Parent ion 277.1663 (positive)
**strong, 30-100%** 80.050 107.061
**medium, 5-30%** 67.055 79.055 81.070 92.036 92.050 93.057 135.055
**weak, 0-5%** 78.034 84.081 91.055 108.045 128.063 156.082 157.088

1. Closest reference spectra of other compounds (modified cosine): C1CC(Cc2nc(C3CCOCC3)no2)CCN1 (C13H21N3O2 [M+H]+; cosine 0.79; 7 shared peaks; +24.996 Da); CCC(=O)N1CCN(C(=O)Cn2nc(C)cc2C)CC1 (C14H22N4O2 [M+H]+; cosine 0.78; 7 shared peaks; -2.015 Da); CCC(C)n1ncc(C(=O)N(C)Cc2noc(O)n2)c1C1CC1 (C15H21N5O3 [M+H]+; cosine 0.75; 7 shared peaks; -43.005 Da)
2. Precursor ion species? [M+H]+
3. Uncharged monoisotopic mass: 276.1586
4. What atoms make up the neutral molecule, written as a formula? C14H20N4O2
5. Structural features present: amide, primary amine, pyridine
6. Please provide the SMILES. NC(=O)c1ccc(CNC(=O)CC2CCC(N)C2)cn1
7. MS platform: Bruker timsTOF Pro 2
8. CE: 60 eV
9. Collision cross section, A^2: 157.8
